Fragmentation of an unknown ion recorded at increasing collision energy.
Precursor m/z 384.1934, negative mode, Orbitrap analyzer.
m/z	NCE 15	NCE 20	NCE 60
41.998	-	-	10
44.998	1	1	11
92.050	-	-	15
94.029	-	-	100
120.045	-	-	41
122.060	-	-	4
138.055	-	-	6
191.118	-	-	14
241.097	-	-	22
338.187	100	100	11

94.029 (C5H4NO-) becomes the base peak at high energy, while 338.187 (C20H24N3O2-) holds that role at low energy.
1. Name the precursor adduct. [M+HCOO]-
2. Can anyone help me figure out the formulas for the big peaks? 338.187 C20H24N3O2-; 241.097 C14H13N2O2-; 191.118 C11H15N2O-; 120.045 C7H6NO-; 94.029 C5H4NO-; 92.050 C6H6N-; 41.998 CNO-
3. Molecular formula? C20H25N3O2
4. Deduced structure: c1cc(NC(=O)c2ccc(=O)n(CCN3CCCC3)c2)ccc1CC
5. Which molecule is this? N-(4-ETHYLPHENYL)-6-OXO-1-[2-(PYRROLIDIN-1-YL)ETHYL]-1,6-DIHYDROPYRIDINE-3-CARBOXAMIDE
